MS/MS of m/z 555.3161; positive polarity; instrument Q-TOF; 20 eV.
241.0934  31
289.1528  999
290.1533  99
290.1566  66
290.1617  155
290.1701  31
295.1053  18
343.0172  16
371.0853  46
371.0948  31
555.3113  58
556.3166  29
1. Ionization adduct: [2M+Na]+
2. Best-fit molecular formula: C14H22N2O3
